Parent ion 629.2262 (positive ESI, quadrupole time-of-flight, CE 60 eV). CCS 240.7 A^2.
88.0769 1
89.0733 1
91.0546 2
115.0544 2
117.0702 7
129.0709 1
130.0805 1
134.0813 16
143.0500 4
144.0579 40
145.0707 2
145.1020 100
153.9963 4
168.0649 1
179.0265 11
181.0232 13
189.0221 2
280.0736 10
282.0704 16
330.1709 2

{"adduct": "[2M+H]+", "neutral_mass": "314.1089", "formula": "C17H18N2O2S", "fragments": "179.0265 C8H7N2OS+; 145.1020 C11H13+; 117.0702 C9H9+", "smiles": "Cc1ccccc1C(NC(=O)c1cc(C(N)=O)cs1)C1CC1"}
